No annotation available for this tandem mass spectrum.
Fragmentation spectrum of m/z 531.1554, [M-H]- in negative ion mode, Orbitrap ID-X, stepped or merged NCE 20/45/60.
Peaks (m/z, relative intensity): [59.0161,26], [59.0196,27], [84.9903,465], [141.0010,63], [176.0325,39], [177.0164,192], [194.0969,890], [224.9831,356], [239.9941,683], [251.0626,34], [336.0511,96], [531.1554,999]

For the [M-H]- case the neutral comes to 531.1554 + 1.0073 = 532.1627 Da.
formula_candidates=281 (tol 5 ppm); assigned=C27H27F3N2O4S; error=-3.2 ppm; rdbe=14
Which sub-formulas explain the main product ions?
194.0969 C14H12N-, loss of C13H14F3NO4S
84.9903 CF3O-, loss of C26H26N2O3S
Assign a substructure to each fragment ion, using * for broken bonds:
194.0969 *N1c2ccccc2CCc2ccccc21
84.9903 *OC(F)(F)F
Identified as SMAP-2 (C27H27F3N2O4S); SMILES: O=S(=O)(NC1CCCC(N2c3ccccc3CCc3ccccc32)C1O)c1ccc(OC(F)(F)F)cc1
